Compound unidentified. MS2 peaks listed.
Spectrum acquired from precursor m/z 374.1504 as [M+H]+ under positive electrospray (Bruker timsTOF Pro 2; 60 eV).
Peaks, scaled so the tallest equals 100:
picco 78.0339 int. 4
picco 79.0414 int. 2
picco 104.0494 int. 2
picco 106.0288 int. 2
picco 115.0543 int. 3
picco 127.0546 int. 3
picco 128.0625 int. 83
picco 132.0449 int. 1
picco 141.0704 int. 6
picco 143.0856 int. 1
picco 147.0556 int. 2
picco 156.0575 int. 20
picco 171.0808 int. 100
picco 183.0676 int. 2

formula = C22H19N3O3
smiles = COc1ccc2cc(CN(C)C(=O)c3cc(-c4cccnc4)on3)ccc2c1
